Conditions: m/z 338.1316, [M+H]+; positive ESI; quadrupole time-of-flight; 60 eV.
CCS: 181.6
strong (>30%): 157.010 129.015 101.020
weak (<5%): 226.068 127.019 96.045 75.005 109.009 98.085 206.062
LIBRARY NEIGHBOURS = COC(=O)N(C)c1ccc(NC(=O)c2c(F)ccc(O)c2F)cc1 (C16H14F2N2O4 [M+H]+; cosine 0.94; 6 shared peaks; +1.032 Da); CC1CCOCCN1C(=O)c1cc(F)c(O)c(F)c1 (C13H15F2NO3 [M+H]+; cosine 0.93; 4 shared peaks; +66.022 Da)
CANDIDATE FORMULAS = C16H17F2N3O3 (+1.6 ppm), C13H22Cl2FN5 (+2.1 ppm), C16H17F6N (-6.5 ppm), C9H20FN9S2 (-7.1 ppm); 60 CHNOPSFCl formulas within 10 ppm
FORMULA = C16H17F2N3O3
SMILES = Cc1cc(CN2CCN(C(=O)c3c(F)ccc(O)c3F)CC2)on1
